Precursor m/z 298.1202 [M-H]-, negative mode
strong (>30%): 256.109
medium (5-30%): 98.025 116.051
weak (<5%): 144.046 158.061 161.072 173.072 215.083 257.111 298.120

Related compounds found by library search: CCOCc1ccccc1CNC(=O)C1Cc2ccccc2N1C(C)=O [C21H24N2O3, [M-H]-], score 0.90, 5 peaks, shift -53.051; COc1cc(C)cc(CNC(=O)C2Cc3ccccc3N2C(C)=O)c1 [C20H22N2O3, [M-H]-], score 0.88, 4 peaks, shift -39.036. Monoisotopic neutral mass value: 299.1270. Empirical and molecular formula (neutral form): C16H17N3O3. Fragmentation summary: 256.109 C14H14N3O2-, 116.051 C8H6N-, 98.025 C4H4NO2-. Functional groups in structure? amide, benzene ring. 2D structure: CC(=O)N1c2ccccc2CC1C(=O)NCc1cc(C)no1. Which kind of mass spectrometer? Bruker timsTOF Pro 2. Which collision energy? stepped 20/40/60 eV. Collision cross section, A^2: 171.8.
